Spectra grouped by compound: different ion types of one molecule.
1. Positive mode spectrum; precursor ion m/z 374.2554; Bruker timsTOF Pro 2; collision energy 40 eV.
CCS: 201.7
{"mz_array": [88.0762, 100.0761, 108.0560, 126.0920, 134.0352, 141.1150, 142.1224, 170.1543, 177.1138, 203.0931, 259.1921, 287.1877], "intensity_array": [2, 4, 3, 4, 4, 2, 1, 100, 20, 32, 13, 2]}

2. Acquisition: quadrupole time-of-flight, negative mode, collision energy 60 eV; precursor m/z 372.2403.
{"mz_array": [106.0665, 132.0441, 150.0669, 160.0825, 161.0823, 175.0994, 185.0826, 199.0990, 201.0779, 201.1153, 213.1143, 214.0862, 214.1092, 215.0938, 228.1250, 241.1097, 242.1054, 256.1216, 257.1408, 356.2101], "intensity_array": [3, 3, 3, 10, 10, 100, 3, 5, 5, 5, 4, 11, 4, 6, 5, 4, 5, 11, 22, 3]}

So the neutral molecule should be 373.2481 from 374.2554 as [M+H]+, 373.2476 from 372.2403 as [M-H]-.
Formula	C20H31N5O2
Fragments	from the [M-H]- precursor, 257.1408 C14H17N4O-; 256.1216 C13H14N5O-; 215.0938 C11H11N4O-; 175.0994 C9H11N4-; 161.0823 C8H9N4-
Smiles	CCC(CC)C(C(=O)Nc1ccc2nnc(C(C)C)n2c1)N1CCOCC1
